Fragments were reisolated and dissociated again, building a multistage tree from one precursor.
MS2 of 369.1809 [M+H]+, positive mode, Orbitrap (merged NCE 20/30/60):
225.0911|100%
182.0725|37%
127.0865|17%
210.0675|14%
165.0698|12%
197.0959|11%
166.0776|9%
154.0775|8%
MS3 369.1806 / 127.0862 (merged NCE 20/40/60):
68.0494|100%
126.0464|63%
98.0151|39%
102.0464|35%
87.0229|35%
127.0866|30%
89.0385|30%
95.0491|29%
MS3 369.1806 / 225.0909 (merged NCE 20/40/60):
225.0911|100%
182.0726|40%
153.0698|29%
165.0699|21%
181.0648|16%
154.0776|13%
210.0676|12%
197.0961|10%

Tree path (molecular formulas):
C21H25N2O4+, minus C15H14O3 gives C6H11N2O+
C21H25N2O4+, minus C6H12N2O2 gives C15H13O2+
Formula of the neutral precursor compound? C21H24N2O4. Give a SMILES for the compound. COc1ccc(-c2ccccc2C)c(C(=O)N2CC(O)C(CC(N)=O)C2)c1. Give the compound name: rac-2-[(3R,4S)-4-hydroxy-1-{4-methoxy-2'-methyl-[1,1'-biphenyl]-2-carbonyl}pyrrolidin-3-yl]acetamide.
